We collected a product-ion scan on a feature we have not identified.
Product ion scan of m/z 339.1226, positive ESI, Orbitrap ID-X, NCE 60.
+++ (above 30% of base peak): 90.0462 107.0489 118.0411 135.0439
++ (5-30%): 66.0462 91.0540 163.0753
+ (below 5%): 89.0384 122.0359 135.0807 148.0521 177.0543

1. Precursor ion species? [M+H]+
2. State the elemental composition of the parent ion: C20H19O5+
3. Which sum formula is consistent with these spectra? C20H18O5
4. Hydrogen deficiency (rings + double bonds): 12
5. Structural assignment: CCOC(=O)c1ccc(COc2ccc3c(C)cc(=O)oc3c2)cc1
